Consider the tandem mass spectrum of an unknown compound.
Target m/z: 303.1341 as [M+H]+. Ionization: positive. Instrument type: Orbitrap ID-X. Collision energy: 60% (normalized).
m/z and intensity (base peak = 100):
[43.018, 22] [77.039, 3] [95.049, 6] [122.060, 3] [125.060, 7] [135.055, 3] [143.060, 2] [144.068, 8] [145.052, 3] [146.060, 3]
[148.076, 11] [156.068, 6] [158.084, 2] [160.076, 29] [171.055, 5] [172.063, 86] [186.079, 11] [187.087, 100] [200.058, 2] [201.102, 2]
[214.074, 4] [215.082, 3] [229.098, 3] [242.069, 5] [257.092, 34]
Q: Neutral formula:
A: C16H18N2O4
Q: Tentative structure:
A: CCOC(=O)c1nn(-c2cccc(OC)c2)c(C)c1C(C)=O
